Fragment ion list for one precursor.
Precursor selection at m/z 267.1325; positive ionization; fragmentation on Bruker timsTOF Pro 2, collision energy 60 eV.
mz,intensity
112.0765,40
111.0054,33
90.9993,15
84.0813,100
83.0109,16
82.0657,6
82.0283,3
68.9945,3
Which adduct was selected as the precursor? [M+H]+. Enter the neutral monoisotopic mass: 266.1242. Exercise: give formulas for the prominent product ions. 112.0765 C6H10NO+, 111.0054 C3H2F3O+, 84.0813 C5H10N+. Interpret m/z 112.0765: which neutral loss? C5H8F3NO. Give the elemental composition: C11H17F3N2O2. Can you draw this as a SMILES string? CN(C)C(=O)C1CCCN(C(=O)CC(F)(F)F)C1.
